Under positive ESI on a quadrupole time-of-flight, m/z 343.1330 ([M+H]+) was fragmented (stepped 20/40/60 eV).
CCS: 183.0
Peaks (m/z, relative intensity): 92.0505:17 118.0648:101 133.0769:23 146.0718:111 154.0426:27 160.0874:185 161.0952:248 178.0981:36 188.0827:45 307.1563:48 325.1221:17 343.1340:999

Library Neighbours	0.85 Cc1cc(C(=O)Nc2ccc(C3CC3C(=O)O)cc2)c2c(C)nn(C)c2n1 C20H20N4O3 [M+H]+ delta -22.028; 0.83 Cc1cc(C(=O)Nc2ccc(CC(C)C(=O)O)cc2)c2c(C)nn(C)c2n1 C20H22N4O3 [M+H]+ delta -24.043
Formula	C18H19ClN4O
Precursor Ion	C18H20ClN4O+
Smiles	Cc1cc(C)c(NC(=O)c2cc(C)nc3c2c(C)nn3C)c(Cl)c1
Name	N-(2-chloro-4,6-dimethylphenyl)-1,3,6-trimethyl-1H-pyrazolo[3,4-b]pyridine-4-carboxamide
